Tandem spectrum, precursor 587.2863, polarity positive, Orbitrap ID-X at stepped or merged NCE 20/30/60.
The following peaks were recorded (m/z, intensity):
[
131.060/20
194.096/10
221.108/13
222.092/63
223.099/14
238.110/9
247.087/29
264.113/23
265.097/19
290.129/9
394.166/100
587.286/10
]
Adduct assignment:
[M+H]+
Empirical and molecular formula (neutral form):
C34H34N8O2
Output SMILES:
Cc1ccc(NC(=O)c2ccc(CN(CCN(C)C)C(=O)c3cccnc3)cc2)cc1Nc1nccc(-c2cccnc2)n1
Which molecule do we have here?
PDGFRalpha kinase inhibitor 1
